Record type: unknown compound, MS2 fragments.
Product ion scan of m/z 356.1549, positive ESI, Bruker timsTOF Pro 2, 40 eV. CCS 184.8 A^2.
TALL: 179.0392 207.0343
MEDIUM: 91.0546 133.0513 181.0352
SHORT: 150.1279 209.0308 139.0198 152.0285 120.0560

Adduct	[M+H]+
Formula	C18H21N5OS
Smiles	CC(C)N(Cc1ccccc1)C(=O)CSc1ncnc2c1cnn2C
